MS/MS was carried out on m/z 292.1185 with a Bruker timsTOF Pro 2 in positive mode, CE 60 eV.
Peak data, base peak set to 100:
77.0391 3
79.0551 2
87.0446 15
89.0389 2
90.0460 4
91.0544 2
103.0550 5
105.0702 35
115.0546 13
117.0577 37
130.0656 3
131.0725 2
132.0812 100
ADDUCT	[M+H]+
FORMULA	C15H17NO5
FRAGMENTS	132.0812 C9H10N+, 117.0577 C8H7N+, 115.0546 C9H7+, 105.0702 C8H9+, 87.0446 C4H7O2+
DIAGNOSTIC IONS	77.0391 = phenyl
SMILES	O=C(O)C1c2ccccc2CCN1C(=O)C1COCCO1
